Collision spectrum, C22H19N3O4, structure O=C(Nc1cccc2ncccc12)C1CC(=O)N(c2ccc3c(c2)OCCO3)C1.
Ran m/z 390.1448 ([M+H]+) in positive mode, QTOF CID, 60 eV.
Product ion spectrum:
<mz_array>129.058 136.053 144.069 145.077 146.061 157.077 164.071 171.056 199.087 227.082 239.082</mz_array>
<intensity_array>13 19 32 60 32 13 62 32 100 14 12</intensity_array>
<ion>"C9H7N+" "" "C9H8N2+" "C9H9N2+" "C9H8NO+" "C10H9N2+" "C9H10NO2+" "C10H7N2O+" "C12H11N2O+" "C13H11N2O2+" "C14H11N2O2+"</ion>
Collision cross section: 194.4
